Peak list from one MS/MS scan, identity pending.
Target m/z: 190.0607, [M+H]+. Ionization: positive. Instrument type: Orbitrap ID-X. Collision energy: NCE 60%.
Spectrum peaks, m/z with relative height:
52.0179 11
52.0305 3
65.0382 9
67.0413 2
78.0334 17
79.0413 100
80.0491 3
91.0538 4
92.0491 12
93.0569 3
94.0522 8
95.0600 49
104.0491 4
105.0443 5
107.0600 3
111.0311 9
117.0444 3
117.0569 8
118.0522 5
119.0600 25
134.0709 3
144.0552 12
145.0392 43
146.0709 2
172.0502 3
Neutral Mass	189.0538
Fragments	144.0552 C8H6N3+; 79.0413 C5H5N+; 78.0334 C5H4N+; 52.0179 C3H2N+
Neutral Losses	CH2O2 (formic acid (or H2O + CO)) to 144.0552
Formula	C9H7N3O2
Rdbe	8
Smiles	O=C(O)c1cnn(-c2ccncc2)c1
